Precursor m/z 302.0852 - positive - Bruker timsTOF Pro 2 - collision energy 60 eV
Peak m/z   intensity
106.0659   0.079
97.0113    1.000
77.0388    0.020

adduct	[M+H]+
neutral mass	301.0773
formula	C16H15NO3S
precursor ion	C16H16NO3S+
fragments	106.0659 C7H8N+; 97.0113 C5H5S+
smiles	O=C(O)C1CC1C(=O)N(Cc1ccsc1)c1ccccc1
